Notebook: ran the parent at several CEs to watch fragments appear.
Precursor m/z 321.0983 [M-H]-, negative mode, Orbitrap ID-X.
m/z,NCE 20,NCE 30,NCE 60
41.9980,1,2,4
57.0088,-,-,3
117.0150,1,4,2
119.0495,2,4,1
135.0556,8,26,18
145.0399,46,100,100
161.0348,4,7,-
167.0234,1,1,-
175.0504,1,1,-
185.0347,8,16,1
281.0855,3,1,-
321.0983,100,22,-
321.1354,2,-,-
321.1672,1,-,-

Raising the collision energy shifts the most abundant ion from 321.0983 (C17H13N4O3-) to 145.0399 (C8H5N2O-).
{"formula": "C17H14N4O3", "smiles": "O=C(Cn1cnc2ccccc2c1=O)NNC(=O)c1ccccc1", "name": "N'-[2-(4-oxoquinazolin-3-yl)acetyl]benzohydrazide"}
